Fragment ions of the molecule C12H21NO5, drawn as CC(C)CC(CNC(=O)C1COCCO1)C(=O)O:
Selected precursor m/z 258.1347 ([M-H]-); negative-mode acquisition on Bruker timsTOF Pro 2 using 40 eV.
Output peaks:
**S [> 30 %]** 86.0240 130.0500
**M [5–30 %]** 115.0747 144.1023
